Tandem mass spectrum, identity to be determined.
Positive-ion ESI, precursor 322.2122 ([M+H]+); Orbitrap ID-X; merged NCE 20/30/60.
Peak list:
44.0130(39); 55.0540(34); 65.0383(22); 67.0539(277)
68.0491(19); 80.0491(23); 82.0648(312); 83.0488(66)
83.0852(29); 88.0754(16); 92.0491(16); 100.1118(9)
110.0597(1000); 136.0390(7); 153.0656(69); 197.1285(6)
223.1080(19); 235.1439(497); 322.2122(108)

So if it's [M+H]+, the molecule itself is 322.2122 - 1.0073 = 321.2049 Da.
Considering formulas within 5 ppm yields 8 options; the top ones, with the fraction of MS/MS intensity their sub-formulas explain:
C17H27N3O3 -1.0 ppm, 100%
C11H28N7O2P +2.2 ppm, 96%
C10H27N9OS -3.1 ppm, 76%
C10H24FN9O2 +3.8 ppm, 96%
Fragment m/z 223.1080 (C11H15N2O3+) is derivable from C17H27N3O3 only; C11H28N7O2P lacks the atoms for it.
Best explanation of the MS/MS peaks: C17H27N3O3 (-1.0 ppm, RDBE 6).
Given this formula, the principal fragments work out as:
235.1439 C13H19N2O2+, loss of morpholine (C4H9NO)
153.0656 C7H9N2O2+, loss of C10H19NO
110.0597 C6H8NO+, loss of C11H20N2O2
83.0488 C5H7O+, loss of C12H21N3O2
82.0648 C5H8N+, loss of C12H20N2O3
67.0539 C5H7+, loss of C12H21N3O3
44.0130 CH2NO+, loss of C16H26N2O2
Structural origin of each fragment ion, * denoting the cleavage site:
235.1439 *C(CNC(=O)NC1CCCCC1)c1ccco1
153.0656 *NC(=O)NCC(*)c1ccco1
110.0597 *NCC(*)c1ccco1
83.0488 *C(*)c1ccco1
Confirmed: O=C(NCC(c1ccco1)N1CCOCC1)NC1CCCCC1 (C17H27N3O3).
A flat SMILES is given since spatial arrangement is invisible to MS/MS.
